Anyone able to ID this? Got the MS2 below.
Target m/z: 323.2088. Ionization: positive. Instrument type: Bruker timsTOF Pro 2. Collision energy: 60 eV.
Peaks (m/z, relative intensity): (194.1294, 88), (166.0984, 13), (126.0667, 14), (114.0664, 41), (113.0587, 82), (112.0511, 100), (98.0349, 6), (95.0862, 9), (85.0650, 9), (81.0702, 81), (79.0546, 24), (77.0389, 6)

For [M+H]+ the neutral molecule weighs 323.2088 - 1.0073 = 322.2015.
Formula: C16H26N4O3, +3.2 ppm, RDBE 6 (one of 17 candidates at 10 ppm).
Assigned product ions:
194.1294 C10H16N3O+, loss of C6H11NO2
114.0664 C4H8N3O+, loss of C12H19NO2
113.0587 C6H9O2+, loss of C10H18N4O
112.0511 C4H6N3O+, loss of C12H21NO2
81.0702 C6H9+, loss of C10H18N4O3
Parts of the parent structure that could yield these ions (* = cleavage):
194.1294 *C1CCCCC1Cc1n[nH]c(=O)n1C
114.0664 *Cc1n[nH]c(=O)n1C
113.0587 *C(=O)C1CCOCC1
112.0511 *Cc1n[nH]c(=O)n1C
We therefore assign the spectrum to C1CCC(NC(=O)C2CCOCC2)C(Cc2n[nH]c(=O)n2C)C1, a compound of formula C16H26N4O3.
